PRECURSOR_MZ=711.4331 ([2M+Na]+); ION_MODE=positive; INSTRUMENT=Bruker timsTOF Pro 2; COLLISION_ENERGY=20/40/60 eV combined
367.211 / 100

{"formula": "C19H28N4O2", "fragments": "367.211 C19H28N4NaO2+", "rdbe": "8"}
